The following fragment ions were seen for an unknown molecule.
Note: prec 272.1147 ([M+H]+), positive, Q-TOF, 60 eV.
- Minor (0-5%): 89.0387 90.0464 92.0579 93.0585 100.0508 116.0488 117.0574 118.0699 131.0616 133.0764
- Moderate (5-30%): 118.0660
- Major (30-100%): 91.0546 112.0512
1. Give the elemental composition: C13H13N5O2
2. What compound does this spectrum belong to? 4-methyl-1-{[3-(4-methylphenyl)-1,2,4-oxadiazol-5-yl]methyl}-4,5-dihydro-1H-1,2,4-triazol-5-one
3. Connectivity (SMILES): n1c(-c2ccc(C)cc2)noc1Cn1ncn(C)c1=O
